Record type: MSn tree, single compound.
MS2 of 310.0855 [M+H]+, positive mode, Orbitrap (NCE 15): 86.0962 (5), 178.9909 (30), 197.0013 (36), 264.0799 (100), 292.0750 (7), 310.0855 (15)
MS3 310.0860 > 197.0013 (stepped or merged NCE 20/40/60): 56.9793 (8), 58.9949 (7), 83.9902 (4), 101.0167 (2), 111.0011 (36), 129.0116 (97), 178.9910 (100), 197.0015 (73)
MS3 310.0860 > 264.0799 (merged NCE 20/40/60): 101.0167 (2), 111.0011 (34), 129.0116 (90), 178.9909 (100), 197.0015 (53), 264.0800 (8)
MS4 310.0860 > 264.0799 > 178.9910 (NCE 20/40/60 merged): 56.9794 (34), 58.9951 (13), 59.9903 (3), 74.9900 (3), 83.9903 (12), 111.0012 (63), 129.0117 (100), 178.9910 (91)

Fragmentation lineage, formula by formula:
C13H16N3O4S+ -(CH2O2)-> C12H14N3O2S+ -(C5H11N)-> C7H3N2O2S+
Molecular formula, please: C13H15N3O4S. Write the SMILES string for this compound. CC(C)CC(NC(=O)c1cnc2sccn2c1=O)C(=O)O.
